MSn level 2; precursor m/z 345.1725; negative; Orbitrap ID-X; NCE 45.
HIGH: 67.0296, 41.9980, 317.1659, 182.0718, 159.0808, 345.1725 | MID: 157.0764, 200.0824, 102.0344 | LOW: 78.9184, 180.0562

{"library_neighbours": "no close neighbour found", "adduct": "[M-H]-", "candidate_formulas": "C13H24ClFN8 (+0.4 ppm), C21H22N4O (+1.2 ppm), C17H30O5S (-4.7 ppm); 25 CHNOPSFCl formulas within 5 ppm", "formula": "C21H22N4O", "diagnostic_ions": "41.9980 = cyanate", "groups": "amide; benzene ring; pyrazole", "smiles": "CC(C)c1ccc(C=NNC(=O)c2cccc(Cn3cccn3)c2)cc1"}
